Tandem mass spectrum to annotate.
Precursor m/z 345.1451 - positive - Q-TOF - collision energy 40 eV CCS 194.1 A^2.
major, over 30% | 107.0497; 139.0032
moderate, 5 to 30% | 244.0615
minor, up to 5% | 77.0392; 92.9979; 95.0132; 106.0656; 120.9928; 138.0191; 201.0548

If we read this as [M+H]+, the neutral should be 345.1451 - 1.0073 = 344.1378 Da.
With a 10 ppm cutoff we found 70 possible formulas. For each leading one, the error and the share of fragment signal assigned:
C11H20N8O3S -0.2 ppm, 100%
C15H21FN2O6 -1.6 ppm, 99%
C18H20N2O5 +1.7 ppm, 100%
C16H22F2N2O2S +2.4 ppm, 100%
Coverage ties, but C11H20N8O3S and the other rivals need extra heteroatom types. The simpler C18H20N2O5 is right (+1.7 ppm; RDBE 10).
Identify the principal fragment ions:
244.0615 C13H10NO4+, loss of C5H11NO
139.0032 C6H3O4+, loss of C12H18N2O
138.0191 C6H4NO3+, loss of C12H17NO2
120.9928 C6HO3+, loss of C12H20N2O2
92.9979 C5HO2+, loss of C13H20N2O3
Identity: 5-[(4-{[N-(propan-2-yl)acetamido]methyl}phenyl)carbamoyl]furan-3-carboxylic acid, C18H20N2O5, structure CC(=O)N(Cc1ccc(NC(=O)c2cc(C(=O)O)co2)cc1)C(C)C.
